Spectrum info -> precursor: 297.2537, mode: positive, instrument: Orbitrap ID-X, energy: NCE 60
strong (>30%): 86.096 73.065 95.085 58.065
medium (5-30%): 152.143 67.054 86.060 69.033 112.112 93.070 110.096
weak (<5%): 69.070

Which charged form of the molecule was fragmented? [M+H]+
Molecular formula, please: C17H32N2O2
Proposed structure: COC(C)(C)C(=O)NCC1(N2CCCCC2)CCCCC1
